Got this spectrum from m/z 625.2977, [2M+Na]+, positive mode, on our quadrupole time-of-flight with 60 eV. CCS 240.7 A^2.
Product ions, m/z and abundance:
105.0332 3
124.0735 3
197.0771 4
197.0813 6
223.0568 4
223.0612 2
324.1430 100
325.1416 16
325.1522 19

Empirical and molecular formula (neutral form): C15H19N5O2. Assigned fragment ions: 324.1430 C15H19N5NaO2+; 124.0735 C5H11NNaO+. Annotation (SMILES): O=C(NCc1nc(-c2ccccc2)n[nH]1)NCC1CCCO1.
